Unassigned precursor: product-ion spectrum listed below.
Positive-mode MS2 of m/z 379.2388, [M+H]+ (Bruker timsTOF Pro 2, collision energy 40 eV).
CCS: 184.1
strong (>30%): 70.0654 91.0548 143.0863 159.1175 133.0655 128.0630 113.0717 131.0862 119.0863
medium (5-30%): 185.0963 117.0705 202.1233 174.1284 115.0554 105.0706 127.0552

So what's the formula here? C24H30N2O2. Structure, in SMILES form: Cc1cccc(C)c1C1CCCN1C(=O)NC(c1ccccc1)C1CCOC1.
